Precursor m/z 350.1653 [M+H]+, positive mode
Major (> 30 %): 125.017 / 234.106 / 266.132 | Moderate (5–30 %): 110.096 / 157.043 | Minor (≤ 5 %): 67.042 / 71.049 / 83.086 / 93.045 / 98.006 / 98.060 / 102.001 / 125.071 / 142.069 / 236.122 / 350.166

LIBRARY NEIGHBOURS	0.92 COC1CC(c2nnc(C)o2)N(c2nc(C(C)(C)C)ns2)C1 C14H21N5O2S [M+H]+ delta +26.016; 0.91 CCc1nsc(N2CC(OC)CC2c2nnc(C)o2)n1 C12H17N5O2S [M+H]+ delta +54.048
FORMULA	C16H23N5O2S
RDBE	8
GROUPS	methoxy, pyrrolidine
SMILES	C1CCCC(c2nsc(N3CC(OC)CC3c3nc(C)no3)n2)C1
INSTRUMENT	Bruker timsTOF Pro 2
COLLISION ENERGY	40 eV
CCS	181.1
